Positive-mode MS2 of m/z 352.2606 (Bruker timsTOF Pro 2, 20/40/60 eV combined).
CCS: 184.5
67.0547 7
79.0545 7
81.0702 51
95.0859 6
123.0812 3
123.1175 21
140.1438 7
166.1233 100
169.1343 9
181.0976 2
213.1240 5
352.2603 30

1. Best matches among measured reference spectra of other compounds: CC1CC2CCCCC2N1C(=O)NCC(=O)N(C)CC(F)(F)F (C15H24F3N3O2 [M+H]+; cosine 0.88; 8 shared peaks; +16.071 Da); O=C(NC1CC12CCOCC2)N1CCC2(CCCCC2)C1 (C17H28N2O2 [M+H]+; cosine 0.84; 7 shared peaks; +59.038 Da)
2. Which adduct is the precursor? [M+H]+
3. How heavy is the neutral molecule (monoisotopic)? 351.2522
4. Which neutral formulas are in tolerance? C16H34FN3O4 (0.0 ppm), C19H33N3O3 (+3.2 ppm), C24H33NO (-8.2 ppm); 16 CHNOPSFCl formulas within 10 ppm
5. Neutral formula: C19H33N3O3
6. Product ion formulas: 166.1233 C10H16NO+; 123.1175 C9H15+; 81.0702 C6H9+
7. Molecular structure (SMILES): COCCC(=O)N1CCC(NC(=O)N2C(C)CC3CCCCC32)CC1
